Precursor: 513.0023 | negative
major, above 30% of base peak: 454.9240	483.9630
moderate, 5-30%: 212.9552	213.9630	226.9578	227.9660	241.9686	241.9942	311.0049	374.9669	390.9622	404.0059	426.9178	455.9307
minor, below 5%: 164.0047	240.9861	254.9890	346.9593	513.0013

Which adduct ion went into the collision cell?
[M-H]-
Neutral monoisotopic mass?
514.0109
Provide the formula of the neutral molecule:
C18H18N4O6S4
Formula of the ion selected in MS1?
C18H17N4O6S4-
Key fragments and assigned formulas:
483.9630 C16H12N4O6S4-, 454.9240 C14H7N4O6S4-, 241.9942 C9H8NO3S2-, 226.9578 C7H3N2O3S2-, 213.9630 C7H4NO3S2-
Give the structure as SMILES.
CCn1c(=NN=c2sc3cc(S(=O)(=O)O)ccc3n2CC)sc2cc(S(=O)(=O)O)ccc21
Any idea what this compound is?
ABTS
Instrument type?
Orbitrap ID-X
Collision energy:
NCE 60%
